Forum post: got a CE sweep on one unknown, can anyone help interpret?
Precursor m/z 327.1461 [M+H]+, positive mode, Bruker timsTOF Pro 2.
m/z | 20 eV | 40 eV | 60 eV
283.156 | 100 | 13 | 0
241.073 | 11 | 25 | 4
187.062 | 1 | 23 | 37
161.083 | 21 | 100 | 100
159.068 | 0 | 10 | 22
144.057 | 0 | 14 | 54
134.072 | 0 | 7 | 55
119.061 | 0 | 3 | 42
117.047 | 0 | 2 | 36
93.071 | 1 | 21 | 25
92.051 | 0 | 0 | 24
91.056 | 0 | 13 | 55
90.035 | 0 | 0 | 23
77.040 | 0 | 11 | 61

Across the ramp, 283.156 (C16H19N4O+) is the base peak at the low end and 161.083 (C8H9N4+) at the high end.
1. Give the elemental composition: C17H18N4O3
2. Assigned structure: O=C(O)C1(C(=O)Nc2cccc(-c3nnc[nH]3)c2)CC2(CCC2)C1
